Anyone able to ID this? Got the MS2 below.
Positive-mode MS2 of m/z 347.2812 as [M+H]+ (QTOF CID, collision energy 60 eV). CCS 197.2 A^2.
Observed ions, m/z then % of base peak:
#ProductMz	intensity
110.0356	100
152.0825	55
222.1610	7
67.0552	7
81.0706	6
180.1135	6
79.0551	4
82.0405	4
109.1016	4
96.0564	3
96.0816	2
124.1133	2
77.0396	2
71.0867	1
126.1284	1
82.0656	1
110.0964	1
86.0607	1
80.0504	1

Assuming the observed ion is [M+H]+, M is 347.2812 - 1.0073 = 346.2739 Da.
Note: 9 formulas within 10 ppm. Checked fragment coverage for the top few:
C17H35FN4O2 -1.4 ppm, 7%
C20H34N4O +1.9 ppm, 87%
C18H39N2O2P -2.9 ppm, 10%
C13H31FN10 +6.4 ppm, 9%
C17H38N4OS -7.8 ppm, 7%
Record: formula C20H34N4O; mass accuracy +1.9 ppm; RDBE 6; chosen by fragment support.
Top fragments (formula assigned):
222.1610 C12H20N3O+, loss of C8H15N
180.1135 C9H14N3O+, loss of C11H21N
152.0825 C7H10N3O+, loss of C13H25N
81.0706 C6H9+, loss of C14H26N4O
67.0552 C5H7+, loss of C15H28N4O
Substructure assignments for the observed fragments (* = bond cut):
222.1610 *C(=O)Nc1cnn(CCC(C)C)c1C(C)C
152.0825 *C(=O)Nc1cnn(*)c1C(C)C
81.0706 *CC(*)C1CCC1
67.0552 *C(*)C1CCC1
Result: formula C20H34N4O, SMILES CC(C)CCn1ncc(NC(=O)N2CCCC2C2CCC2)c1C(C)C
